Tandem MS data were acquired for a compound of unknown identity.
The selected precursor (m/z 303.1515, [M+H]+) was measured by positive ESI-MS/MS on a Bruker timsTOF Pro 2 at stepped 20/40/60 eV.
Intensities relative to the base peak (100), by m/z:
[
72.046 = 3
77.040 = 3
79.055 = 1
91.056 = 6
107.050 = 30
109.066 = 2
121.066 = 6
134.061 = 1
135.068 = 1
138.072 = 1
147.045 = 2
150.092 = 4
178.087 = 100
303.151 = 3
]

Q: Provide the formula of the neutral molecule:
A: C17H19FN2O2
Q: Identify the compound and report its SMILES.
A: CNC(=O)COc1ccccc1CNc1cc(C)ccc1F
